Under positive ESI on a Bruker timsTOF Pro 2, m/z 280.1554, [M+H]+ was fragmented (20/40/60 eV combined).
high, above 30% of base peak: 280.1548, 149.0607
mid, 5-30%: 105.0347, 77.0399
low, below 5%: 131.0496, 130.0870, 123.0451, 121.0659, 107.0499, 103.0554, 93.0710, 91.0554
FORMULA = C15H21NO4
NAME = [(2S,4R)-1-[(2,3-dihydro-1,4-benzodioxin-5-yl)methyl]-4-methoxypyrrolidin-2-yl]methanol
SMILES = COC1CC(CO)N(Cc2cccc3c2OCCO3)C1
